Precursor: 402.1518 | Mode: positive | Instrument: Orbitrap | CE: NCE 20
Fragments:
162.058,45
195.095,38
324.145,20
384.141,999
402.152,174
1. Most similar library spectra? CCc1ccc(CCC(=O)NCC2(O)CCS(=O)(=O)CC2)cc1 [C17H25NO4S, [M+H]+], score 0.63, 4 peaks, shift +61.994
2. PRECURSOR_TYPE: [M+H]+
3. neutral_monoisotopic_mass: 401.1443
4. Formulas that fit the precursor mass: C17H27N3O4S2 (+0.6 ppm), C11H24ClF4N5O4 (-1.9 ppm), C14H28FN3O5S2 (-2.3 ppm); 64 CHNOPSFCl formulas within 5 ppm
5. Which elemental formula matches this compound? C17H27N3O4S2
6. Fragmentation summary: 384.141 C17H26N3O3S2+, 195.095 C10H15N2S+, 162.058 C6H12NO2S+
7. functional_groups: amide, alcohol, tertiary amine, sulfonamide, piperidine, piperazine, thiophene
8. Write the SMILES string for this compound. C1CN(S(C)(=O)=O)CCC1C(=O)N1CCN(CC(O)c2cccs2)CC1
